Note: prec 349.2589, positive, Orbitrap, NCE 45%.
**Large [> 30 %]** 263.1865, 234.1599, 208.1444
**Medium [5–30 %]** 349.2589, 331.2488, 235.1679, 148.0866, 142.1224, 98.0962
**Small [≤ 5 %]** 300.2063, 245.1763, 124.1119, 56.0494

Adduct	[M+H]+
Formula	C19H32N4O2
Smiles	Cc1cc(N2CCC(C)(O)CC2)nc(C(C)N2CCC(C)(O)CC2)n1
